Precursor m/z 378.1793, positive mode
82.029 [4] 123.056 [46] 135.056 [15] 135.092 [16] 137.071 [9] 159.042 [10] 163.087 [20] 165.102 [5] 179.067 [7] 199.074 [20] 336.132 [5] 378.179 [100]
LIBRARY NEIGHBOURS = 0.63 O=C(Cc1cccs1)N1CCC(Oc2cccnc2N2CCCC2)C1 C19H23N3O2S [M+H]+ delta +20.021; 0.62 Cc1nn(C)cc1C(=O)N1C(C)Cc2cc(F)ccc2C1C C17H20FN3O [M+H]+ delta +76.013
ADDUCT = [M+H]+
FORMULA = C20H22F3N3O
FRAGMENTS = 199.074 C11H10F3+; 163.087 C9H11N2O+; 159.042 C8H6F3+; 135.056 C7H7N2O+; 123.056 C6H7N2O+
SMILES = N1(C(=O)c2cn(C)nc2C2CCC2)CCC(c2ccc(C(F)(F)F)cc2)C1
INSTRUMENT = Bruker timsTOF Pro 2
COLLISION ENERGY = stepped 20/40/60 eV
CCS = 194.2
